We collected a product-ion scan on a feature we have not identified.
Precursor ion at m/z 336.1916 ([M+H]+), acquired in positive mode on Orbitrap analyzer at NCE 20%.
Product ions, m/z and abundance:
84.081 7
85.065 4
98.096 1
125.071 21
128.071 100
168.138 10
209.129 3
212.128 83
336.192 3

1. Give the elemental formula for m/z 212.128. C11H18NO3+
2. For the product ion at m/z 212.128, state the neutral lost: C6H8N2O
3. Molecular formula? C17H25N3O4
4. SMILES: Cc1cc(OC2CCCN(C(=O)OC3CCOCC3)C2)nc(C)n1
